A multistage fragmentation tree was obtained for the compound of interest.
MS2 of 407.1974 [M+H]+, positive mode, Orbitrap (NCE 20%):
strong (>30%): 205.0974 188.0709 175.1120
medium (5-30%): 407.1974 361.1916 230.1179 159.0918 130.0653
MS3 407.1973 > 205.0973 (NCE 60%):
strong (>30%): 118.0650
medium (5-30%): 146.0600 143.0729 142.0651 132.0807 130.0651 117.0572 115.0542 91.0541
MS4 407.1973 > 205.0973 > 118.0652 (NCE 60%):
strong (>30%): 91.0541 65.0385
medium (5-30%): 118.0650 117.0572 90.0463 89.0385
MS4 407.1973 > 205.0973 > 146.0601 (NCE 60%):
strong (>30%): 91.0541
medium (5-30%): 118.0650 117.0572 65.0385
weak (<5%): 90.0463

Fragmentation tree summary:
C24H27N2O4+ -(C13H14O2)-> C11H13N2O2+ -(C3H5NO2)-> C8H8N+
C24H27N2O4+ -(C13H14O2)-> C11H13N2O2+ -(C2H5NO)-> C9H8NO+
1. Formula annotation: C24H26N2O4
2. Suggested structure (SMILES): CC1(C)CCc2cc(CC(=O)NC(Cc3c[nH]c4ccccc34)C(=O)O)ccc2O1
